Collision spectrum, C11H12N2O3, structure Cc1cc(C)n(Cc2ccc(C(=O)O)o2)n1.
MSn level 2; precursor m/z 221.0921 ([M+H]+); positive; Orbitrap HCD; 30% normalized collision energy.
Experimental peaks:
mz 79.018, ab 6, label C5H3O+
mz 81.033, ab 17, label C5H5O+
mz 97.028, ab 9, label C5H5O2+
mz 97.076, ab 4, label C5H9N2+
mz 125.023, ab 100, label C6H5O3+
